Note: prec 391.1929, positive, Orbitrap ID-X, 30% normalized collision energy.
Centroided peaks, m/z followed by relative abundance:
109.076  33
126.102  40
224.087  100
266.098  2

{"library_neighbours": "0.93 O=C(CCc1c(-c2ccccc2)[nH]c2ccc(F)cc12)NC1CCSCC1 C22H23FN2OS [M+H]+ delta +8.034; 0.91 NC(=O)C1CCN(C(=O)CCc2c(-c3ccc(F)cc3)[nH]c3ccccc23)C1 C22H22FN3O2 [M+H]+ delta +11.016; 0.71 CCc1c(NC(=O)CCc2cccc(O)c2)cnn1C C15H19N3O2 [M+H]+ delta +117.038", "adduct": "[M+H]+", "neutral_mass": "390.1856", "candidate_formulas": "C23H23FN4O (+0.1 ppm), C17H30F4O3S (+1.1 ppm), C26H22N4 (+3.0 ppm), C16H20F2N10 (+4.0 ppm); 47 CHNOPSFCl formulas within 5 ppm", "formula": "C23H23FN4O", "precursor_ion": "C23H24FN4O+", "groups": "amide, benzene ring, indole, pyrazole, aryl fluoride", "smiles": "Cn1cc(CCNC(=O)CCc2c(-c3ccccc3)[nH]c3ccc(F)cc23)cn1", "name": "3-(5-fluoro-2-phenyl-1H-indol-3-yl)-N-[2-(1-methyl-1H-pyrazol-4-yl)ethyl]propanamide"}
